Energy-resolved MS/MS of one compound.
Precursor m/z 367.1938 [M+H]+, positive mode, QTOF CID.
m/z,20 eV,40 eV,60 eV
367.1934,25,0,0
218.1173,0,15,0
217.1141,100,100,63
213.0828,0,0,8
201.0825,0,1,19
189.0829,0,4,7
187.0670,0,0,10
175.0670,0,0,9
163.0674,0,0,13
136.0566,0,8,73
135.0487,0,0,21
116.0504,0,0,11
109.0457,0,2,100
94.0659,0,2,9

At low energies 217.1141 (C13H14FN2+) dominates the spectrum; 109.0457 (C7H6F+) does so at high energies.
- Annotate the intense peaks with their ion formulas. 217.1141 C13H14FN2+, 201.0825 C12H10FN2+, 163.0674 C9H8FN2+, 109.0457 C7H6F+
- Deduce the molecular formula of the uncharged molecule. C21H23FN4O
- SMILES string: CC1CC(C#N)(C(=O)N2CC(C)(C)C2c2nccn2-c2ccc(F)cc2)C1
